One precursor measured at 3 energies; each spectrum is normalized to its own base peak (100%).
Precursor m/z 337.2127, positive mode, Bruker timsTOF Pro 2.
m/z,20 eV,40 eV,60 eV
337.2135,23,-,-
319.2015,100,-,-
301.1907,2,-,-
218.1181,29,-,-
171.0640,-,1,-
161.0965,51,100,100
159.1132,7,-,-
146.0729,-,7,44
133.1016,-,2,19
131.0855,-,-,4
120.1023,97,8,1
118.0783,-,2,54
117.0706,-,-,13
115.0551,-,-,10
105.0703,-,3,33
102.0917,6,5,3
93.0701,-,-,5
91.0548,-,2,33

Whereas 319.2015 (C18H27N2O3+) is the most intense fragment under gentle conditions, 161.0965 (C11H13O+) prevails under harsh ones.
Adduct: [M+H]+
Fragments: 319.2015 C18H27N2O3+, 218.1181 C13H16NO2+, 161.0965 C11H13O+, 146.0729 C10H10O+, 133.1016 C10H13+, 120.1023 C5H14NO2+, 118.0783 C9H10+, 117.0706 C9H9+
Formula: C18H28N2O4
Smiles: CC(CO)(CO)CNC(=O)CNC(=O)c1ccc(C(C)(C)C)cc1
